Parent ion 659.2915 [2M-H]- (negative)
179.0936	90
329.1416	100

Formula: C17H19FN4O2
Groups: amide; benzene ring; pyrrolidine; pyrimidine; aryl fluoride
Smiles: O=C(Cc1cc(C)ccc1F)N1CCC(c2cc(O)nc(N)n2)C1
Instrument: Bruker timsTOF Pro 2
Collision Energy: 40 eV
Ccs: 256.2
